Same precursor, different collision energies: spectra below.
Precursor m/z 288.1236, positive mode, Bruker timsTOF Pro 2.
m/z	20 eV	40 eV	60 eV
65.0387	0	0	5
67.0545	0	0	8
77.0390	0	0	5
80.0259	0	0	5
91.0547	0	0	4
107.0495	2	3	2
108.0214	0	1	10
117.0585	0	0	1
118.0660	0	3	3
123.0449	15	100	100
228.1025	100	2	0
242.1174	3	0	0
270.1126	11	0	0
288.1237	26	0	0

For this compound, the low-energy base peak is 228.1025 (C14H14NO2+) and the high-energy base peak is 123.0449 (C7H7O2+).
Anyone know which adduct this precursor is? [M+H]+. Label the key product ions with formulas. 270.1126 C16H16NO3+, 228.1025 C14H14NO2+, 123.0449 C7H7O2+. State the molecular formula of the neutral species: C16H17NO4. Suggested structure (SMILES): CCc1ccc(C(=O)Nc2ccc(CCC(=O)O)cc2)o1.
